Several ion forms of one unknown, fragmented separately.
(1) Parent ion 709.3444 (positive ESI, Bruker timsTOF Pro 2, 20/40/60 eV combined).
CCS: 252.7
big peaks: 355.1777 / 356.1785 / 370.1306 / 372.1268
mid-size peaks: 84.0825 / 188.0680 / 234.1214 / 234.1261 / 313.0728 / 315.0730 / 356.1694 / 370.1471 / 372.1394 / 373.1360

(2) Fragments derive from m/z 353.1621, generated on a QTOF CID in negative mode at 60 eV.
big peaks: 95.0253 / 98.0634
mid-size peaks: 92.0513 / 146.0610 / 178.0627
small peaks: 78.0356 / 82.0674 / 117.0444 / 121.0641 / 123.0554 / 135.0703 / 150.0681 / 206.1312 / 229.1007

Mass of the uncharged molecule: 354.1686 from 709.3444 as [2M+H]+, 354.1694 from 353.1621 as [M-H]-.
Which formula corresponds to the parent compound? C19H22N4O3. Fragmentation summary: from the [M-H]- precursor, 178.0627 C8H8N3O2-; 146.0610 C9H8NO-; 117.0444 C7H5N2-; 95.0253 C4H3N2O-; 92.0513 C6H6N-. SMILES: O=C(Nc1ccccc1)C(=O)N1CCCCC1c1nnc(C2CCC2)o1. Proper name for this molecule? 2-[2-(5-cyclobutyl-1,3,4-oxadiazol-2-yl)piperidin-1-yl]-2-oxo-N-phenylacetamide.
